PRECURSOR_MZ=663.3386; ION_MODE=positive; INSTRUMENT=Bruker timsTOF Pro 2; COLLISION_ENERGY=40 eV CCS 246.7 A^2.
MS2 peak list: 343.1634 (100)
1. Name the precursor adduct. [2M+Na]+
2. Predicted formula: C17H24N2O4
3. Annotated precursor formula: C34H48N4NaO8+
